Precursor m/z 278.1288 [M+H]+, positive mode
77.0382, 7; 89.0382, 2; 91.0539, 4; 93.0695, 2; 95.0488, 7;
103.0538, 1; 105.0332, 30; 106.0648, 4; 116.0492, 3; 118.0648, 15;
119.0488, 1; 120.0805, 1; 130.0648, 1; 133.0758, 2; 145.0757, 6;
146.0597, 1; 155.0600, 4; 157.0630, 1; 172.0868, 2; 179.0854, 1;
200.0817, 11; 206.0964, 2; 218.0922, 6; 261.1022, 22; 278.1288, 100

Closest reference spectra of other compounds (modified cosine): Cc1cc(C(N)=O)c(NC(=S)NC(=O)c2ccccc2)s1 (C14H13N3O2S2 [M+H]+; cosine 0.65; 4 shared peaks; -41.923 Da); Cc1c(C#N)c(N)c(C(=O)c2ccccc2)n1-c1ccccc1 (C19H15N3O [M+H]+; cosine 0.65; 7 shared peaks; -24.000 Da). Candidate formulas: C17H15N3O (0.0 ppm), C9H16F5N3O (+0.6 ppm), C7H13F2N9O (+1.5 ppm), C9H19N5O3S (+2.4 ppm), C12H15F4N3 (+4.7 ppm); 8 CHNOPSFCl formulas within 5 ppm. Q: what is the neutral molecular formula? C17H15N3O. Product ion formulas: 261.1022 C17H13N2O+; 200.0817 C11H10N3O+; 145.0757 C9H9N2+; 105.0332 C7H5O+; 77.0382 C6H5+. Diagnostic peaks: 105.0332 = benzoyl, 77.0382 = phenyl. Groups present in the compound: ketone, benzene ring, imidazole. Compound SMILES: Cc1ccc(-n2cnc(N)c2C(=O)c2ccccc2)cc1. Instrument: Orbitrap ID-X. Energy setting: merged NCE 20/45/60.
